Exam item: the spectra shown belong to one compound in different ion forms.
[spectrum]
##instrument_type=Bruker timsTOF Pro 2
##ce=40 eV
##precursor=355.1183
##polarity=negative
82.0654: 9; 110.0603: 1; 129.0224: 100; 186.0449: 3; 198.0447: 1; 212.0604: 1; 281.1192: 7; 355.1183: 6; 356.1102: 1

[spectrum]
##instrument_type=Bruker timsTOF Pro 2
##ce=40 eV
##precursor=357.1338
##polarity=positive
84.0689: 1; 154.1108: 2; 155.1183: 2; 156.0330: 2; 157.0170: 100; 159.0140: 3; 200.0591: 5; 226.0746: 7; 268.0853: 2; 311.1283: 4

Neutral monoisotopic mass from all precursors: 356.1256 from 355.1183 as [M-H]-, 356.1265 from 357.1338 as [M+H]+.
Formula: C15H21ClN4O4
Fragments: from the [M+H]+ precursor, 311.1283 C14H20ClN4O2+, 226.0746 C10H13ClN3O+, 200.0591 C8H11ClN3O+, 157.0170 C6H6ClN2O+
Smiles: Cc1c(Cl)c(C(=O)N2CCN(C3(C(=O)O)CCOC3)CC2)nn1C
Name: 3-[4-(4-chloro-1,5-dimethyl-1H-pyrazole-3-carbonyl)piperazin-1-yl]oxolane-3-carboxylic acid
